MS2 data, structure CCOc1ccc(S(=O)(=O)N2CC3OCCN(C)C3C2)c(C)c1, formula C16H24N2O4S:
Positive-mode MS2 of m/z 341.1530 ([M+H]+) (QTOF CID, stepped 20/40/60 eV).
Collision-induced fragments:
strong (>30%): 107.050 [C7H7O+] 341.154 [C16H25N2O4S+]
medium (5-30%): 77.039 [C6H5+] 79.054 [C6H7+] 82.065 [C5H8N+] 100.076 [C5H10NO+] 112.076 [C6H10NO+] 123.044 135.081 [C9H11O+] 141.103 [C7H13N2O+] 151.076 199.043 [C9H11O3S+]
weak (<5%): 91.054 [C7H7+] 114.092 [C6H12NO+] 205.065
Collision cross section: 185.3
